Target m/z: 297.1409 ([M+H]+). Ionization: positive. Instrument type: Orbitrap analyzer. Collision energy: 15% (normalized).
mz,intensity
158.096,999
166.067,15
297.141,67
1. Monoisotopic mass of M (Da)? 296.1325
2. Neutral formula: C18H17FN2O
3. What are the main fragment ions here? 158.096 C11H12N+
4. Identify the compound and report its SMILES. Cc1[nH]c2ccccc2c1CCNC(=O)c1ccccc1F
